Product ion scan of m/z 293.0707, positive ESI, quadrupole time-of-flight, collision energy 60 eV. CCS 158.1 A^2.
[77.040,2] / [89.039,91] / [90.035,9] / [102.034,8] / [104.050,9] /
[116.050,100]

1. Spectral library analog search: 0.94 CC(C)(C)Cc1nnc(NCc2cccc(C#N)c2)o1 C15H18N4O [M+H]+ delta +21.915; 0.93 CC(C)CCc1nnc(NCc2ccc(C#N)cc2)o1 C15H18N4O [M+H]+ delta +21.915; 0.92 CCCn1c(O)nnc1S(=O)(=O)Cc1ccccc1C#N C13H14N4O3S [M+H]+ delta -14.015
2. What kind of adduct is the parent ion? [M+H]+
3. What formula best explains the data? C12H12N4O3S
4. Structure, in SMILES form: CCc1nc(NS(=O)(=O)Cc2ccc(C#N)cc2)no1
5. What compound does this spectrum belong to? 1-(4-cyanophenyl)-N-(5-ethyl-1,2,4-oxadiazol-3-yl)methanesulfonamide
